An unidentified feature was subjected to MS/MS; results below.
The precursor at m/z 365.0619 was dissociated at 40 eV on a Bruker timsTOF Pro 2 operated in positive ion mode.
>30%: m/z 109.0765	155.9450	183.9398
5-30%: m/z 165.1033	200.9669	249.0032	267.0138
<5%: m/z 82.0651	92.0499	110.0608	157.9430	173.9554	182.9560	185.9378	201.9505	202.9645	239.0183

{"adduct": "[M+H]+", "formula": "C15H17BrN4O2", "smiles": "CCc1nc(C2(NC(=O)c3ccc(Br)cn3)CCCC2)no1"}
